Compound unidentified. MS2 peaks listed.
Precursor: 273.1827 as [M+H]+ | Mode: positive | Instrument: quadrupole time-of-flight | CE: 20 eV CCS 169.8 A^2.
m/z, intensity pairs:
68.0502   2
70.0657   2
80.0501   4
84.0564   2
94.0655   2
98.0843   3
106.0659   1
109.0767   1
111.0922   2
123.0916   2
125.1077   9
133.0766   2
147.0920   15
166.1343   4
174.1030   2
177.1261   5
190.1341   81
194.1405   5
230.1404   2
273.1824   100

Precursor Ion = C14H21N6+
Formula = C14H20N6
Groups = tertiary amine, pyridine, piperazine
Smiles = Cn1nncc1CN1CCN(Cc2ccncc2)CC1
